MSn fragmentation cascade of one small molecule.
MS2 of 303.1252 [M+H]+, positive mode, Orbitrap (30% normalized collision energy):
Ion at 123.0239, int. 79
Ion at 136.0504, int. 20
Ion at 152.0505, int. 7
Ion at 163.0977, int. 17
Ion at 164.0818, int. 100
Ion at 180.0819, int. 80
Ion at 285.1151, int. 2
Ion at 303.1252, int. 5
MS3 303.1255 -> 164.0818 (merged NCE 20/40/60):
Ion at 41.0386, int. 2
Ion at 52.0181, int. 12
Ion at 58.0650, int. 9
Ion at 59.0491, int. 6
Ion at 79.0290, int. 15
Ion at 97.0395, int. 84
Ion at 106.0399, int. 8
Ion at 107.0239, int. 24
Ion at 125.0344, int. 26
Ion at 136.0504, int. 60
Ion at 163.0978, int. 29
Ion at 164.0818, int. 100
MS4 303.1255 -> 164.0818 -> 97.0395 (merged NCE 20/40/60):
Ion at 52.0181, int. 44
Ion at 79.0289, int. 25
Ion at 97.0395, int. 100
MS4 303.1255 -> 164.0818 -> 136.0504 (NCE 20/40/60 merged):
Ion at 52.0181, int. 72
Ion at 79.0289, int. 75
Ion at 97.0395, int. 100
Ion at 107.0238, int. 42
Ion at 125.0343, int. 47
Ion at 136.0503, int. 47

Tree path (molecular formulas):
C15H16FN4O2+ -(C7H6FNO)-> C8H10N3O+ -(C4H5N)-> C4H5N2O+
C15H16FN4O2+ -(C7H6FNO)-> C8H10N3O+ -(C2H4)-> C6H6N3O+
Formula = C15H15FN4O2
Smiles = O=C(NCCCNC(=O)c1ccccc1F)c1cnccn1
